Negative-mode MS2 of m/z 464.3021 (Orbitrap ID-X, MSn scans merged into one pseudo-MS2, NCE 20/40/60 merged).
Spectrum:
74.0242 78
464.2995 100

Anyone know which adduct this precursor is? [M-H]-. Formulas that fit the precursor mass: C26H43NO6 (+0.7 ppm), C24H48FNO2S2 (-3.6 ppm), C27H44FNO2S (+3.6 ppm), C19H40FN7O5 (+4.0 ppm); 22 CHNOPSFCl formulas within 5 ppm. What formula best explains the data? C26H43NO6. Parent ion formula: C26H42NO6-. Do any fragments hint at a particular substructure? 74.0242 = glycinate. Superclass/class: Lipids and lipid-like molecules > Steroids and steroid derivatives. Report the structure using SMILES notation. C1C(O)CCC2(C)C1C(O)C(O)C1C3CCC(C(C)CCC(=O)NCC(=O)O)C3(C)CCC12. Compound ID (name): Gly-beta-MCA.
